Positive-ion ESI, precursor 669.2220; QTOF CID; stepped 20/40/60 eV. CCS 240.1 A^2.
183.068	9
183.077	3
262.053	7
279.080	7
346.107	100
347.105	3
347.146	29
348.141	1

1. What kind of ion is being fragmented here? [2M+Na]+
2. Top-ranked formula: C16H18FNO5
3. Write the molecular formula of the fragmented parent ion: C32H36F2N2NaO10+
4. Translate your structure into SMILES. O=C(NC1CCOc2c(F)cccc21)C1=CC(O)C(O)C(O)C1
